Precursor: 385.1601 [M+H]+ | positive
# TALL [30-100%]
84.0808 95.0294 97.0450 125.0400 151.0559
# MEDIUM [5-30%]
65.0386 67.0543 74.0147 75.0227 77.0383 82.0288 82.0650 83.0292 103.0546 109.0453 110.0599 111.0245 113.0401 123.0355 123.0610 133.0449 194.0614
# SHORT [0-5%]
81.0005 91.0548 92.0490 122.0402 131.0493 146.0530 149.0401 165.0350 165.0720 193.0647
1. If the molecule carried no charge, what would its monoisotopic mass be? 384.1519
2. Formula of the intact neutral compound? C18H25FN2O4S
3. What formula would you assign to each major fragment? 151.0559 C9H8FO+; 125.0400 C7H6FO+; 97.0450 C6H6F+; 95.0294 C6H4F+; 84.0808 C5H10N+
4. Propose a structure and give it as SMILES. CS(=O)(=O)CC1(CNC(=O)N2CCC(Oc3ccc(F)cc3)CC2)CC1
5. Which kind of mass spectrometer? Bruker timsTOF Pro 2
6. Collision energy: 60 eV
7. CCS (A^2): 193.8
